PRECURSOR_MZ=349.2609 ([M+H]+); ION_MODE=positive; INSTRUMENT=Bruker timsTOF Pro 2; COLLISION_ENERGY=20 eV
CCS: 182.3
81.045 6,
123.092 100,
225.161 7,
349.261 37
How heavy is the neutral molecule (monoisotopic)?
348.2525
Formula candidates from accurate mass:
C17H37N2O3P (-1.6 ppm), C19H32N4O2 (+3.2 ppm), C24H32N2 (-8.4 ppm); 12 CHNOPSFCl formulas within 10 ppm
Based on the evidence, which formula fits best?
C19H32N4O2
Write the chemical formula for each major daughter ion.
225.161 C12H21N2O2+, 123.092 C7H11N2+, 81.045 C4H5N2+
Structural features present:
amide, tertiary amine, pyrazole
Structure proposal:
CC(C)n1cc(CN2CCCN(C(=O)CCC3CCCO3)CC2)cn1
